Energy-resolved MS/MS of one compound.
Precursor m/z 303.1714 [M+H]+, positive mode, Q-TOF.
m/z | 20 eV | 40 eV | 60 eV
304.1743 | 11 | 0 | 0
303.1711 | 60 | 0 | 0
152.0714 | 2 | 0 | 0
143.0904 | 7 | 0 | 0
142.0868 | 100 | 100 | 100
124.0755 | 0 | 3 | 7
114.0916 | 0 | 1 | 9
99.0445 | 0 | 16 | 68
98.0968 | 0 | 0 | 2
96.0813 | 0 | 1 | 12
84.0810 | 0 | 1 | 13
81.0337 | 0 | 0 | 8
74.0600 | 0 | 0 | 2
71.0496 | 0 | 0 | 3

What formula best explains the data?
C17H22N2O3
Suggested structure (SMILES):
CC1Cc2ccccc2N1C(=O)CN1CCCC(C(=O)O)C1
